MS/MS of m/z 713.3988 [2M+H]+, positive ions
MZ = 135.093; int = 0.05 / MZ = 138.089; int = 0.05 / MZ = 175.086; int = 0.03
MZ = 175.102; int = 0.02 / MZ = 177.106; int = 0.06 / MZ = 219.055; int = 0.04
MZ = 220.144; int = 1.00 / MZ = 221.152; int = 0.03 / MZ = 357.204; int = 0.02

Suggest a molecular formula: C18H24N6O2. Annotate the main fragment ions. 220.144 C12H18N3O+, 175.086 C10H11N2O+, 135.093 C8H11N2+. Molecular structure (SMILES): CCN1C(=O)CCC(CNC(=O)c2ccc(C)nn2)C1c1cnn(C)c1. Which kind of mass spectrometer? Bruker timsTOF Pro 2. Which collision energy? 40 eV. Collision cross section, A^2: 280.2.
